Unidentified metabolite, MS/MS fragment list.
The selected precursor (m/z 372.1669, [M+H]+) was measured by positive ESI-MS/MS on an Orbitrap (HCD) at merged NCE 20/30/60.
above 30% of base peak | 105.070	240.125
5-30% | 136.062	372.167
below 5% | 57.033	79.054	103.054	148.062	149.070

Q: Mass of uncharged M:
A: 371.1594
Q: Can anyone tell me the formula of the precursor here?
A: C18H22N5O4+
Q: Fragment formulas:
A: 240.125 C13H14N5+; 136.062 C5H6N5+; 105.070 C8H9+
Q: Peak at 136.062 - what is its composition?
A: C5H6N5+
Q: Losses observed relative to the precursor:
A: C5H8O4 (an anhydropentose) to 240.125
Q: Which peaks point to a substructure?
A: 136.062 = protonated adenine
Q: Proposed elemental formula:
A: C18H21N5O4
Q: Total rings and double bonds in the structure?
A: 11
Q: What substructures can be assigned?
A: alcohol; aniline nitrogen; benzene ring; imidazole; pyrimidine
Q: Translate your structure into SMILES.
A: C(CNc1ncnc2c1ncn2C1OC(CO)C(O)C1O)c1ccccc1
